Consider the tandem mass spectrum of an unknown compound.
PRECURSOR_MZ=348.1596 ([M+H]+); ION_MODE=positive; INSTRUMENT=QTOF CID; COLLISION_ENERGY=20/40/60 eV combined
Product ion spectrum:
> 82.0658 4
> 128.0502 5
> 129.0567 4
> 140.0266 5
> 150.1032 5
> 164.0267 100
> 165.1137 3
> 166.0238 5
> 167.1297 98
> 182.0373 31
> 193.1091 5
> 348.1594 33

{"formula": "C17H22ClN5O", "groups": "amide; aniline nitrogen; benzene ring; piperidine; aryl chloride", "smiles": "CCNc1ccc(Cl)cc1C(=O)N1CCC(c2nncn2C)CC1"}
